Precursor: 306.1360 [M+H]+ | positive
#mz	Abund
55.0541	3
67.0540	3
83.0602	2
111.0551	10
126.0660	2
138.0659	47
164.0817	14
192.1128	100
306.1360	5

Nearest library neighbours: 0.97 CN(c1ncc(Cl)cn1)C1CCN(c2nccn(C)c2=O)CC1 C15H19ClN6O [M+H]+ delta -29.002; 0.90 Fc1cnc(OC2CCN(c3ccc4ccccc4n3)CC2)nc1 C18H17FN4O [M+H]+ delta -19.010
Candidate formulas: C14H16FN5O2 (-0.3 ppm), C16H20ClN3O (-2.5 ppm), C9H17ClFN9 (+2.5 ppm), C8H22Cl2FN7 (-3.5 ppm), C11H22F3NO3S (+4.8 ppm); 15 CHNOPSFCl formulas within 5 ppm
Formula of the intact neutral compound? C14H16FN5O2
Give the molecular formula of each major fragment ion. 192.1128 C10H14N3O+, 164.0817 C8H10N3O+, 138.0659 C6H8N3O+
Write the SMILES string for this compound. Cn1ccnc(N2CCC(Oc3ncc(F)cn3)CC2)c1=O
Instrument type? Orbitrap ID-X
CE: stepped or merged NCE 15/20/60
